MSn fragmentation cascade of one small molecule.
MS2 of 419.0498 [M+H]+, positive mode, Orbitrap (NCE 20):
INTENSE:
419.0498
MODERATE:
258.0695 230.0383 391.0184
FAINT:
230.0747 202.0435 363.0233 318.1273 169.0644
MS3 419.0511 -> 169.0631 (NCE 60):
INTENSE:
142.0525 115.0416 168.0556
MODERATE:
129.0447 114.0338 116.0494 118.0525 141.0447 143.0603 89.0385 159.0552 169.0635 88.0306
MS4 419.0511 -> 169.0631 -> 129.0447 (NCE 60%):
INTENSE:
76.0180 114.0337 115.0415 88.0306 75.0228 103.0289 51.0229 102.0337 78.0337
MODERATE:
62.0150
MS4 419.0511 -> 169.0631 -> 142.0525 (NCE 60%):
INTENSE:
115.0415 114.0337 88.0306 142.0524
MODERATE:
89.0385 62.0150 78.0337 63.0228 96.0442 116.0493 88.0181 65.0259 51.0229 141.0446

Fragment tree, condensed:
C19H17Cl2N4OS+ -(C9H10Cl2NOS)-> C10H7N3+ -(C2H2N)-> C8H5N2+
C19H17Cl2N4OS+ -(C9H10Cl2NOS)-> C10H7N3+ -(CHN)-> C9H6N2+
{"formula": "C19H16Cl2N4OS", "smiles": "N#Cc1cc2c(nc1SCC(=O)Nc1cc(Cl)ccc1Cl)C1CCN2CC1"}
